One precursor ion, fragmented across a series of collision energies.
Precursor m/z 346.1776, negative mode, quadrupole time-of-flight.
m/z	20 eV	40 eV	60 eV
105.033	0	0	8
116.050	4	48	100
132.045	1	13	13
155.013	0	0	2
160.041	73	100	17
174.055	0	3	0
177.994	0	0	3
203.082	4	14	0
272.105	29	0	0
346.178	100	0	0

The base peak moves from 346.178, C18H24N3O4-, at the lowest energy to 116.050, C8H6N-, at the highest.
1. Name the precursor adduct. [M-H]-
2. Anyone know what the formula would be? C18H25N3O4
3. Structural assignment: CC(C)COC(=O)N1CCN(C(=O)CNC(=O)c2ccccc2)CC1
